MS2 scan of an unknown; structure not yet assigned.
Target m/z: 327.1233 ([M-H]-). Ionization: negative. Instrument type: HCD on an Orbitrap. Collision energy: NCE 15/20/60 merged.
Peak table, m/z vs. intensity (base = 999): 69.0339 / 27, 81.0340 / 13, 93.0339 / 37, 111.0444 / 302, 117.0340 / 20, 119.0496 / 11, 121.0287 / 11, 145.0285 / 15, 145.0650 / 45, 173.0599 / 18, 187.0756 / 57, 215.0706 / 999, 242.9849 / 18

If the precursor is [M-H]-, then M = 327.1233 + 1.0073 = 328.1306 Da.
My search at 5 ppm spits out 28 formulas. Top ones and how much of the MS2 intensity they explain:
C17H22F2O2S -0.9 ppm, 99%
C19H20O5 -1.5 ppm, 99%
C13H21N4O4P +1.6 ppm, 99%
C12H17FN6O4 +3.2 ppm, 99%
Tie-break: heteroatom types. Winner C19H20O5 (-1.5 ppm, RDBE 10); runner-up C17H22F2O2S needs more element kinds.
Consistent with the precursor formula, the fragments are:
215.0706 C13H11O3-, loss of C6H8O2
187.0756 C12H11O2-, loss of C7H8O3
145.0650 C10H9O-, loss of C9H10O4
111.0444 C6H7O2-, loss of C13H12O3
93.0339 C6H5O-, loss of C13H14O4
Final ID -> O=C1CCCC(O)=C1C(C1=C(O)CCCC1=O)c1ccc(O)cc1 | C19H20O5
